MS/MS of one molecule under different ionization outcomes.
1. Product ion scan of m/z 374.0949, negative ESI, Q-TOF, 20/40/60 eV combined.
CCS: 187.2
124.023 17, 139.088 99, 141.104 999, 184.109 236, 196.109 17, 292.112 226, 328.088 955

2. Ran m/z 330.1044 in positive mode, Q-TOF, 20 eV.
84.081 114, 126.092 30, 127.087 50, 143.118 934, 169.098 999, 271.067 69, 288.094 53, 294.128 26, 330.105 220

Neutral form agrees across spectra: 329.0967 from 374.0949 as [M+HCOO]-, 329.0971 from 330.1044 as [M+H]+.
What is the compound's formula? C14H20ClN3O2S
Major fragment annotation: from the [M+H]+ precursor, 288.094 C12H19ClN3OS+, 271.067 C12H16ClN2OS+, 169.098 C8H13N2O2+, 143.118 C7H15N2O+, 84.081 C5H10N+
In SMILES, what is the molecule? N(C(C)=O)C1CCCN(C(=O)NCCc2ccc(Cl)s2)C1
Name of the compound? N-[2-(5-chlorothiophen-2-yl)ethyl]-3-acetamidopiperidine-1-carboxamide
